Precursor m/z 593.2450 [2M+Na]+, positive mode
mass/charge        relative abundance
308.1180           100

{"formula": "C16H16FN3O", "instrument": "Bruker timsTOF Pro 2", "collision_energy": "stepped 20/40/60 eV", "ccs": "247.4"}
